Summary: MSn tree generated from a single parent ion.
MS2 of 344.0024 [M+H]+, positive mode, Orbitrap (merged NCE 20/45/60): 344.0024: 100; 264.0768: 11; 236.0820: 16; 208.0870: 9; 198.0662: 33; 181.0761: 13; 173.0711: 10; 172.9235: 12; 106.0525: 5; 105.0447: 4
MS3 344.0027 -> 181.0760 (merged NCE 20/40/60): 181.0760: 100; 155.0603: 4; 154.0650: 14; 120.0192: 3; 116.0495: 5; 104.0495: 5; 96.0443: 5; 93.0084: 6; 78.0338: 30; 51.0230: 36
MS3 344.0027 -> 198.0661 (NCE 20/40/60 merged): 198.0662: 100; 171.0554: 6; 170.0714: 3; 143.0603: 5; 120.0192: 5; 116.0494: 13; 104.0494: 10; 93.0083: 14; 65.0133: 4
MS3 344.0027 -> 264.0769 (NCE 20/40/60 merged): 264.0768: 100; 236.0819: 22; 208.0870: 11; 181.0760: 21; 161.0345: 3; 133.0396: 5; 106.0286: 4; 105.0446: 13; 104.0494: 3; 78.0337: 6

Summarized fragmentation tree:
C15H11BrN3O2+ -(C4H3BrO)-> C11H8N3O+
C15H11BrN3O2+ -(BrH)-> C15H10N3O2+
formula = C15H10BrN3O2
smiles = c1(C(=O)Nc2cnc(-c3ccccc3)nc2)ccc(Br)o1
